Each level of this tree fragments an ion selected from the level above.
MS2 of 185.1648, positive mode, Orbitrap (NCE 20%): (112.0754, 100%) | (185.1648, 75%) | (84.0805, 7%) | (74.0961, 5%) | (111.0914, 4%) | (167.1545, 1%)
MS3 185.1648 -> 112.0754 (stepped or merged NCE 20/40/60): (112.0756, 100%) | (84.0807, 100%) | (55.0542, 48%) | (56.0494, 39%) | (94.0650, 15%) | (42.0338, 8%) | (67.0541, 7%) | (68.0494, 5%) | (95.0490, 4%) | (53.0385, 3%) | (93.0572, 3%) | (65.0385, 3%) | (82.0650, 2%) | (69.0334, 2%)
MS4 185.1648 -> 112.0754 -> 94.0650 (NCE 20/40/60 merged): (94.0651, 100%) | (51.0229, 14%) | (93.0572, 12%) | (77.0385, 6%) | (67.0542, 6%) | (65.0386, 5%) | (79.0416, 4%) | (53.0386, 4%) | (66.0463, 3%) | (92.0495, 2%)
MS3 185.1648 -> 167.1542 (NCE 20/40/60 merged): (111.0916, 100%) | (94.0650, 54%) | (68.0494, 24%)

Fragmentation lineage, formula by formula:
C10H21N2O+ -(C4H11N)-> C6H10NO+ -(H2O)-> C6H8N+
C10H21N2O+ -(H2O)-> C10H19N2+
Question: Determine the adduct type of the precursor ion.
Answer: [M+H]+
Question: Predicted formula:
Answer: C10H20N2O
Question: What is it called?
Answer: N-(Sec-butyl)piperidine-4-carboxamide
Question: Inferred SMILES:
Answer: CCC(C)NC(=O)C1CCNCC1
